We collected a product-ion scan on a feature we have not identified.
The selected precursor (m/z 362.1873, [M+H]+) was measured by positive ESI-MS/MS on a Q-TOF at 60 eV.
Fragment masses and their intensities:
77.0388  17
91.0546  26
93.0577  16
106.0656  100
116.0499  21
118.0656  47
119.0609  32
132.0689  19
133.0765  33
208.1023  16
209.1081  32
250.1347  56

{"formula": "C22H23N3O2", "smiles": "Cc1cccc(-c2cc(NC(=O)C3CCOCC3)n(-c3ccccc3)n2)c1"}
